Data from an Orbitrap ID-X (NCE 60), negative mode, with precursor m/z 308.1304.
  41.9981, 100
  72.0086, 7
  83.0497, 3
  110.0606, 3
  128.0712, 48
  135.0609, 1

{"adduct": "[M-H]-", "formula": "C16H20FNO4", "precursor_ion": "C16H19FNO4-", "fragments": "128.0712 C6H10NO2-; 72.0086 C2H2NO2-; 41.9981 CNO-", "diagnostic_ions": "41.9981 = cyanate", "groups": "carboxylic acid, amide, benzene ring, aryl fluoride", "name": "2-[(3-fluorophenyl)methyl]-3-[(oxan-2-yl)formamido]propanoic acid", "smiles": "O=C(O)C(CNC(=O)C1CCCCO1)Cc1cccc(F)c1"}
